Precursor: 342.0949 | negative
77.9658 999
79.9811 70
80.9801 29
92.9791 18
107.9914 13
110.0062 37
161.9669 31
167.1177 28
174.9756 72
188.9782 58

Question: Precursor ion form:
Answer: [M-H]-
Question: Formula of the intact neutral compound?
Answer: C14H21N3O3S2
Question: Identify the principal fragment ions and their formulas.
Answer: 188.9782 C5H5N2O2S2-; 174.9756 C5H5NO2S2-; 110.0062 C5H4NS-; 79.9811 H2NO2S-; 77.9658 NO2S-
Question: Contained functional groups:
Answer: amide, tertiary amine, sulfonamide, pyrrolidine, thiophene
Question: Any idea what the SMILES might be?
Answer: NS(=O)(=O)c1ccc(CNC(=O)C(C2CC2)N2CCCC2)s1
Question: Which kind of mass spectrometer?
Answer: Bruker timsTOF Pro 2
Question: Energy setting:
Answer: 60 eV
Question: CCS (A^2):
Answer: 185.9
